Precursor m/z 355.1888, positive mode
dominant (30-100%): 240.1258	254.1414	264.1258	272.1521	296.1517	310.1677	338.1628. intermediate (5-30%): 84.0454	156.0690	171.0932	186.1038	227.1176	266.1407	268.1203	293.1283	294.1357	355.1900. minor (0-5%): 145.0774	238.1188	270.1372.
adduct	[M+H]+
candidate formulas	C16H31ClO6 (+1.7 ppm), C18H22N6O2 (+3.1 ppm), C11H27FN8S2 (+8.8 ppm); 50 CHNOPSFCl formulas within 10 ppm
formula	C18H22N6O2
smiles	O1CCN(c2nnc(-c3cn(C)c4ccccc34)n2C)CC1CC(N)=O
name	2-{4-[4-methyl-5-(1-methyl-1H-indol-3-yl)-4H-1,2,4-triazol-3-yl]morpholin-2-yl}acetamide
instrument	Bruker timsTOF Pro 2
collision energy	40 eV
ccs	186.6
